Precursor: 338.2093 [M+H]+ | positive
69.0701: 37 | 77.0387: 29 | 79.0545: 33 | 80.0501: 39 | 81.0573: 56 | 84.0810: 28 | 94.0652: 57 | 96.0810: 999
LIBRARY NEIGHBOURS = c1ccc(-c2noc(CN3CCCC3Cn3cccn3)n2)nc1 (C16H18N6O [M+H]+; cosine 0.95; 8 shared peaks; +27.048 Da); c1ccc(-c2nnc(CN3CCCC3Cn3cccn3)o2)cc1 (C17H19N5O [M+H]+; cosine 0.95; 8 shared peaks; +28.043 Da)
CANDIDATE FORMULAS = C20H26F3N (+0.9 ppm), C18H23N7 (+1.6 ppm), C14H29ClFN5O (-7.2 ppm), C17H30F3NS (-9.1 ppm); 26 CHNOPSFCl formulas within 10 ppm
FORMULA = C18H23N7
FRAGMENTS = 96.0810 C6H10N+; 94.0652 C6H8N+; 81.0573 C5H7N+; 80.0501 C5H6N+; 79.0545 C6H7+; 69.0701 C5H9+
DIAGNOSTIC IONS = 77.0387 = phenyl
GROUPS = tertiary amine, benzene ring, pyrrolidine, pyrazole
SMILES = c1(C)cccc(C)c1-n1nnnc1CN1CCCC1Cn1cccn1
INSTRUMENT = Bruker timsTOF Pro 2
COLLISION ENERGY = 60 eV
CCS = 178.8
